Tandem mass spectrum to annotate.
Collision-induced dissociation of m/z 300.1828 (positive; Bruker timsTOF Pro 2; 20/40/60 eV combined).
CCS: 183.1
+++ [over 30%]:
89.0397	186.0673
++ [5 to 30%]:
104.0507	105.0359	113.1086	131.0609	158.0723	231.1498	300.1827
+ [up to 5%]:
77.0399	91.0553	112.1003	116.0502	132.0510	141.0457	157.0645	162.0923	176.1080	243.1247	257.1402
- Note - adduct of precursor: [M+H]+
- Neutral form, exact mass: 299.1746
- Ion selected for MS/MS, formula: C16H22N5O+
- Annotated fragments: 231.1498 C14H19N2O+, 186.0673 C10H8N3O+, 89.0397 C7H5+
- Ion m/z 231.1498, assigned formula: C14H19N2O+
- Which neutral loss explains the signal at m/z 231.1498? C2H3N3
- Is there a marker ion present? 105.0359 = benzoyl, 77.0399 = phenyl
- Composition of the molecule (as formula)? C16H21N5O
- Rings/DBs: 9
- Does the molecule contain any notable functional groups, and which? amide, tertiary amine, benzene ring, piperazine
- Structure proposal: CC1CN(C)CCN1C(=O)c1ccc(Cn2cncn2)cc1
